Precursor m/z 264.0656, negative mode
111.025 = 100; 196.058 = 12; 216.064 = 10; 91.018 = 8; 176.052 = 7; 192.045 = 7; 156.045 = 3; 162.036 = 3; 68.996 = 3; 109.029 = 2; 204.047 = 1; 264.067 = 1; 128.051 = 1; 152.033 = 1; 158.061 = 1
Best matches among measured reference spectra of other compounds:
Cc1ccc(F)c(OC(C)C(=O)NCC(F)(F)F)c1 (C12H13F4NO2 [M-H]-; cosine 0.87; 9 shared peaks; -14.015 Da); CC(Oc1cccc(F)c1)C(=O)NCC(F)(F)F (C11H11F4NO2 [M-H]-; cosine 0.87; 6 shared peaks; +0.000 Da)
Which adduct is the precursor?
[M-H]-
What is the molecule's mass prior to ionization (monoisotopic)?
265.0726
Formula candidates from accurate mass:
C11H11F4NO2 (+1.1 ppm), C8H15N3O5S (-1.4 ppm), C9H16FN3OS2 (+3.8 ppm), C14H10F3NO (+5.4 ppm); 27 CHNOPSFCl formulas within 10 ppm
What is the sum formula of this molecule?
C11H11F4NO2
Sum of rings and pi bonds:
5
Elucidated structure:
CC(Oc1ccccc1F)C(=O)NCC(F)(F)F
MS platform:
Bruker timsTOF Pro 2
Collision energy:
20/40/60 eV combined
CCS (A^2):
151.5
